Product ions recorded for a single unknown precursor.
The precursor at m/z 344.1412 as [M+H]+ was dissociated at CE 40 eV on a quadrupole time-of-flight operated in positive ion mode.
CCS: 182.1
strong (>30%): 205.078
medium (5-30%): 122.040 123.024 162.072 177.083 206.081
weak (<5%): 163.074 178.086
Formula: C18H18FN3O3
Smiles: C#CCOC(C)C(=O)N1CC(C)(c2nnc(-c3ccccc3F)o2)C1
